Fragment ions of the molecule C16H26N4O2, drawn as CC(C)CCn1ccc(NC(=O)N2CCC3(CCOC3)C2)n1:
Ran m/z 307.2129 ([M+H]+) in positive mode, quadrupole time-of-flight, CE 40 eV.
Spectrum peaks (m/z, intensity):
30-100%	110.036 [C4H4N3O+] 128.108 [C7H14NO+] 180.114 [C9H14N3O+]
0-5%	81.071 [C6H9+] 93.071 [C7H9+] 111.081 [C7H11O+] 191.130 [C10H15N4+] 307.214 [C16H27N4O2+]
